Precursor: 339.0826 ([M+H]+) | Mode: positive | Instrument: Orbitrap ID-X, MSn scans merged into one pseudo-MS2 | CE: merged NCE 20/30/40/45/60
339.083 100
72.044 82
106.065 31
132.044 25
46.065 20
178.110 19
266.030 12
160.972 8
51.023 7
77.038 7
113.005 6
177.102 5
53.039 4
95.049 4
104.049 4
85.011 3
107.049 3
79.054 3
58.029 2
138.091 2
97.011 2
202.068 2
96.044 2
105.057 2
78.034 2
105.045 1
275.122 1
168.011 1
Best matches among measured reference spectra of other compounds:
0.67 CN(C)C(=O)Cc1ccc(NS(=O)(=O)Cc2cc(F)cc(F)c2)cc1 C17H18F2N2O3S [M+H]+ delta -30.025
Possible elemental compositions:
C14H14N2O8 (+0.9 ppm), C15H18N2O3S2 (-1.7 ppm), C23H11FO2 (+3.0 ppm), C12H19O9P (-4.0 ppm); 54 CHNOPSFCl formulas within 5 ppm
MolecularFormula:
C15H18N2O3S2
Which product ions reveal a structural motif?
77.038 = phenyl
Canonical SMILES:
c1(NS(=O)(=O)c2ccc(C)s2)ccc(CC(=O)N(C)C)cc1
